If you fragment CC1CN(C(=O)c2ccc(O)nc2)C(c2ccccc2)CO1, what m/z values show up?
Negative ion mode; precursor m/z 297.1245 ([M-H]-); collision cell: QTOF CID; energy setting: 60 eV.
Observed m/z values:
large: [94.031,93.023]
medium: [122.025,119.025]
small: [135.018,133.039,121.017,101.039]
Collision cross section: 176.1
